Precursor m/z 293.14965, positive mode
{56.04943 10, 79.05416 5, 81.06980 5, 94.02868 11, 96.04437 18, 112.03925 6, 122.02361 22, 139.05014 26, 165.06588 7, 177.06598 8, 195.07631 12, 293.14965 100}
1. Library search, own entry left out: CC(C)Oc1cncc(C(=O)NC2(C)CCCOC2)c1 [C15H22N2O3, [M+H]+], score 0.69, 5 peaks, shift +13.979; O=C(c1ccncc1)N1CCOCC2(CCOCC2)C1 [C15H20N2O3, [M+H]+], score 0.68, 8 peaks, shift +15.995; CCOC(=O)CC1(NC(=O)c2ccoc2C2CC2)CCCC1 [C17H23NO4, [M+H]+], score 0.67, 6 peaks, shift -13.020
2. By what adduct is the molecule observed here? [M+H]+
3. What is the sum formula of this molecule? C15H20N2O4
4. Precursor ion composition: C15H21N2O4+
5. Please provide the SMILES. O=C(NC1CCOC2(CCOCC2)C1)c1cncc(O)c1
6. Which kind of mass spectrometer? Orbitrap ID-X, MSn scans merged into one pseudo-MS2
7. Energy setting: merged NCE 15/20/30/40/60
